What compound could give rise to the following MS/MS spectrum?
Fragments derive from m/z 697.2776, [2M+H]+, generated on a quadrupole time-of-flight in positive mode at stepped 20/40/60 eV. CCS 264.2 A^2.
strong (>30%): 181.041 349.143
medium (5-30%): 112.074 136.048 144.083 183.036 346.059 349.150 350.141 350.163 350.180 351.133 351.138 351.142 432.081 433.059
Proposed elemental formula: C17H21ClN4O2. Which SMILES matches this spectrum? COC1CN(C(=O)c2ccc(C(C)C)c(Cl)c2)CC1c1c[nH]nn1.
